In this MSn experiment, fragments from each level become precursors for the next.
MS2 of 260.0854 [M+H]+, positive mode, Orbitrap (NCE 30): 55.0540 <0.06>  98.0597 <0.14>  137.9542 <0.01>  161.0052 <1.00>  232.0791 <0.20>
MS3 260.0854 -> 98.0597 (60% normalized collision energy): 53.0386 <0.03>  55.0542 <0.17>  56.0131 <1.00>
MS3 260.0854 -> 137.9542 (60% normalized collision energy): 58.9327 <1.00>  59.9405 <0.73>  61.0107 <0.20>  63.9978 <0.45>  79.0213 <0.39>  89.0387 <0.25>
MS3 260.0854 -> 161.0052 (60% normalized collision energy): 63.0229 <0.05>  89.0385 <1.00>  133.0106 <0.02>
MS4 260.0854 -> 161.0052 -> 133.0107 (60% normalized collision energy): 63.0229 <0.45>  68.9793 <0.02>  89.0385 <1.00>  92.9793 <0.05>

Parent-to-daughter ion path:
C13H14N3OS+ -(C8H6N2S)-> C5H8NO+
{"formula": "C13H13N3OS", "smiles": "C(=O)(c1ccc(-c2csnn2)cc1)N1CCCC1"}
